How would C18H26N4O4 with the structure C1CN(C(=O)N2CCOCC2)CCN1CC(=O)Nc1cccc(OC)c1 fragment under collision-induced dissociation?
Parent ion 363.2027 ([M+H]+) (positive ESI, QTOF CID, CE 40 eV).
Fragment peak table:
[
* 70.029[8%] "C3H4NO+"
* 97.076[6%] "C5H9N2+"
* 99.092[21%] "C5H11N2+"
* 114.055[56%] "C5H8NO2+"
* 125.072[100%] "C6H9N2O+"
* 127.087[5%] "C6H11N2O+"
* 136.076[3%] "C8H10NO+"
* 141.066[8%] "C6H9N2O2+"
* 150.056[7%] "C8H8NO2+"
* 150.092[24%] "C9H12NO+"
* 153.066[3%] "C7H9N2O2+"
* 157.097[7%] "C7H13N2O2+"
* 212.141[47%] "C10H18N3O2+"
* 234.125[4%] "C12H16N3O2+"
* 248.140[6%] "C13H18N3O2+"
* 276.135[20%] "C14H18N3O3+"
]
Ion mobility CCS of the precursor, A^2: 195.7
